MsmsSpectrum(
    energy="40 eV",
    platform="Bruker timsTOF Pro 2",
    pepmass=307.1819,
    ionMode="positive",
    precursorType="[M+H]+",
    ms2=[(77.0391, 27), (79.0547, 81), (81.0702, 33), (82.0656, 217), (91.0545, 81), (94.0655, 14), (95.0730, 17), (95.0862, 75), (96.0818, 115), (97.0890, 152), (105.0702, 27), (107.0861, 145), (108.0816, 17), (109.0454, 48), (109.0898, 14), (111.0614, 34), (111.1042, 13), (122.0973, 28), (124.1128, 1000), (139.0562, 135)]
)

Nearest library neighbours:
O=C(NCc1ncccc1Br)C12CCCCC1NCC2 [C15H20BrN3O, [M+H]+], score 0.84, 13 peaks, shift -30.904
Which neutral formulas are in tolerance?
C17H23FN2O2 (+0.9 ppm), C14H24F2N2O3 (-2.9 ppm), C12H23F5N2O (+5.1 ppm), C10H20F2N8O (+5.9 ppm), C15H22F4N2 (+8.9 ppm); 17 CHNOPSFCl formulas within 10 ppm
What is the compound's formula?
C17H23FN2O2
Q: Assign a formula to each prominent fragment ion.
124.1128 C8H14N+; 97.0890 C6H11N+; 82.0656 C5H8N+
Fingerprint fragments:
109.0454 = fluorobenzyl
Functional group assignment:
amide; primary amine; benzene ring; piperidine; aryl fluoride
Deduced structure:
Cc1ccc(F)c(OCC(=O)N2CCCCC23CC(N)C3)c1
Which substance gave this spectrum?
2-(2-fluoro-5-methylphenoxy)-1-[(2r,4s)-2-amino-5-azaspiro[3.5]nonan-5-yl]ethan-1-one
